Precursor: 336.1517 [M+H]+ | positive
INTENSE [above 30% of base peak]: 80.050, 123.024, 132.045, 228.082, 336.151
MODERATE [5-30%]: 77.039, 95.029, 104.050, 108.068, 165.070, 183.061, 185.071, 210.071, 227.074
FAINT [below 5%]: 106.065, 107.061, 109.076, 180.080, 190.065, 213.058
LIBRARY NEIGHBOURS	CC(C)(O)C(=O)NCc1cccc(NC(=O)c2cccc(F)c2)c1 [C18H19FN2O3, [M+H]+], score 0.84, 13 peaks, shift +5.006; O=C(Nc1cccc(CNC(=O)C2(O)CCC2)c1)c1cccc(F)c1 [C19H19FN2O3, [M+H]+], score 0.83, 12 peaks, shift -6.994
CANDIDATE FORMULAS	C9H23F2N5O4S (+1.6 ppm), C12H25N5O2S2 (-1.6 ppm), C10H19F2N9S (-2.4 ppm), C20H18FN3O (+3.1 ppm), C10H24F3N5S2 (+5.7 ppm); 44 CHNOPSFCl formulas within 10 ppm
FORMULA	C20H18FN3O
FRAGMENTS	228.082 C14H11FNO+; 132.045 C8H6NO+; 123.024 C7H4FO+
SMILES	O=C(Nc1cccc(CNCc2ccncc2)c1)c1cccc(F)c1
INSTRUMENT	Bruker timsTOF Pro 2
COLLISION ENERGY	stepped 20/40/60 eV
CCS	177.4
